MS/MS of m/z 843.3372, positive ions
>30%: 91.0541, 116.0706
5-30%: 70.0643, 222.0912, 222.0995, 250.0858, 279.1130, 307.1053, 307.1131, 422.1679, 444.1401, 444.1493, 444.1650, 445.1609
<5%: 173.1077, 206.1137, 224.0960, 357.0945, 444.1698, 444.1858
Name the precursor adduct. [2M+H]+. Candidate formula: C23H23N3O5. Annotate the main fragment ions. 279.1130 C17H15N2O2+; 116.0706 C5H10NO2+; 91.0541 C7H7+. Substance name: 1-{2-[(2-benzyl-3-oxo-2,3-dihydro-1H-isoindol-1-yl)formamido]acetyl}pyrrolidine-2-carboxylic acid. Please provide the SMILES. O=C(O)C1CCCN1C(=O)CNC(=O)C1c2ccccc2C(=O)N1Cc1ccccc1. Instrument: Bruker timsTOF Pro 2. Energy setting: 60 eV. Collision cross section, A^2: 280.7.
